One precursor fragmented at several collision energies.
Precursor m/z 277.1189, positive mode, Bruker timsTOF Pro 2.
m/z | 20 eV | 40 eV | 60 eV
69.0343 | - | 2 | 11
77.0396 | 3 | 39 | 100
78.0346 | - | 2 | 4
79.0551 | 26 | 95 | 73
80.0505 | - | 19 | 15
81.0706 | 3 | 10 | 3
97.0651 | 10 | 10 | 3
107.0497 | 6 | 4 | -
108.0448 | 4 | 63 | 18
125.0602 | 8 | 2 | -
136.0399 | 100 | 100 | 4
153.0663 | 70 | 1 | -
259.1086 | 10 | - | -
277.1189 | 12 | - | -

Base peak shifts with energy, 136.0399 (C7H6NO2+) first, then 77.0396 (C6H5+) at the top of the ramp.
adduct: [M+H]+
fragments: 153.0663 C7H9N2O2+, 136.0399 C7H6NO2+, 108.0448 C6H6NO+, 97.0651 C6H9O+, 81.0706 C6H9+, 80.0505 C5H6N+, 79.0551 C6H7+, 77.0396 C6H5+
formula: C14H16N2O4
smiles: O=C(NC1CC(C(=O)O)C2CC12)c1ncoc1C1CC1
